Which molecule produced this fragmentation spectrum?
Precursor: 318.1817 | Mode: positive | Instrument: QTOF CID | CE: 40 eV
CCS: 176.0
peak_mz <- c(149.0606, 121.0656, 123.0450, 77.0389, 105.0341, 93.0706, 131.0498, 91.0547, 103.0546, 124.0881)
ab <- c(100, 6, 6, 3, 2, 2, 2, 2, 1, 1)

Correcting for [M+H]+, the parent compound comes out at 318.1817 - 1.0073 = 317.1744 Da.
Candidate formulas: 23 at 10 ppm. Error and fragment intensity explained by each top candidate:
C10H23N9OS -0.6 ppm, 98%
C17H23N3O3 +1.5 ppm, 100%
C14H24FN3O4 -2.1 ppm, 99%
C10H20FN9O2 +6.4 ppm, 100%
Rather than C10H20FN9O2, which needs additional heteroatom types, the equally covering C17H23N3O3 is selected (+1.5 ppm, RDBE 8).
Assign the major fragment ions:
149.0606 C9H9O2+, loss of C8H15N3O
123.0450 C7H7O2+, loss of C10H17N3O
121.0656 C8H9O+, loss of C9H15N3O2
77.0389 C6H5+, loss of C11H19N3O3; phenyl
Parts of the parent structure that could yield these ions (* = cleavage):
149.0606 *Cc1ccc2c(c1)OCCO2
Conclusion: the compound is COCCn1nc(C)c(NCc2ccc3c(c2)OCCO3)c1C, formula C17H23N3O3.
